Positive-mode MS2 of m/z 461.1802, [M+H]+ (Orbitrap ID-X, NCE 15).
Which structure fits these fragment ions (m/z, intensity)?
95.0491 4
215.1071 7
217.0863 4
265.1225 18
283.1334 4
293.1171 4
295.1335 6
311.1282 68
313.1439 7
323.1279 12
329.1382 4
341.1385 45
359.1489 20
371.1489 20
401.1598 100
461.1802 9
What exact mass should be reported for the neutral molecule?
460.1733
Formula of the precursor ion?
C24H29O9+
Determine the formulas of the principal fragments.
401.1598 C22H25O7+, 371.1489 C21H23O6+, 359.1489 C20H23O6+, 341.1385 C20H21O5+, 311.1282 C19H19O4+
Formula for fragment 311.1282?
C19H19O4+
Which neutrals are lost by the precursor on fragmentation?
C2H4O2 (acetic acid) to 401.1598
What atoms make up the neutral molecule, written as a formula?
C24H28O9
Equivalents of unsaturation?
11
How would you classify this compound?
Lipids and lipid-like molecules > Prenol lipids > Terpene lactones
Natural-product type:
Terpenoids > Diterpenoids
Structural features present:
ester, lactone, ketone, furan, epoxide
Exam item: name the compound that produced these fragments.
Teucryeminone
Q: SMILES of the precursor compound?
CC(=O)OCC12C(=O)CC(C)C3(CC(c4ccoc4)OC3=O)C1CCC(OC(C)=O)C21CO1
Which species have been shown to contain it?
Teucrium yemense, Teucrium brevifolium
